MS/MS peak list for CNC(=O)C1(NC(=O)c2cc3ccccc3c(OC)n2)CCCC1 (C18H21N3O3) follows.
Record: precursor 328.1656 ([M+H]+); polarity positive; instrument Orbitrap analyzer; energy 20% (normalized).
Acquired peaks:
* 269.1284/1.00 (C16H17N2O2+)
* 297.1234/0.14 (C17H17N2O3+)
* 204.0655/0.07
